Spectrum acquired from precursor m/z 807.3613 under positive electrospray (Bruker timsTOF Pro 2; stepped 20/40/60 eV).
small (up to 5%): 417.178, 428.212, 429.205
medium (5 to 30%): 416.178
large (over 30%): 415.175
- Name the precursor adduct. [2M+Na]+
- Neutral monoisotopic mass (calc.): 392.1848
- Which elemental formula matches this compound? C22H24N4O3
- Identify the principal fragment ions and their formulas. 415.175 C22H24N4NaO3+
- Ring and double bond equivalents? 13
